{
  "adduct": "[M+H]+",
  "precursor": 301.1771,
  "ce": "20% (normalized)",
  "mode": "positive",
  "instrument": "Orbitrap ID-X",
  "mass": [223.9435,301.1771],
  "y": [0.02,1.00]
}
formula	C15H20N6O
smiles	CC(=O)N1CC2CC(C)N(c3ncnc4ncn(C)c34)C2C1
name	1-[2-methyl-1-(7-methyl-7H-purin-6-yl)-octahydropyrrolo[2,3-c]pyrrol-5-yl]ethan-1-one
